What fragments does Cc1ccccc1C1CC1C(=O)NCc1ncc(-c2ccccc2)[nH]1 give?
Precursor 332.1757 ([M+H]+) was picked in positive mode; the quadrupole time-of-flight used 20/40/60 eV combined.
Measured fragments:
• 332.1767(40) = C21H22N3O+
• 174.1034(17) = C10H12N3+
• 159.0812(10) = C11H11O+
• 157.0769(100) = C10H9N2+
• 145.0767(4) = C9H9N2+
• 144.0576(16) = C8H6N3+
• 141.0704(14) = C11H9+
• 131.0861(10) = C10H11+
• 130.0660(5) = C9H8N+
• 117.0587(3)
• 116.0610(7) = C9H8+
• 115.0546(11) = C9H7+
• 104.0500(3)
• 103.0548(19) = C8H7+
• 91.0548(6) = C7H7+
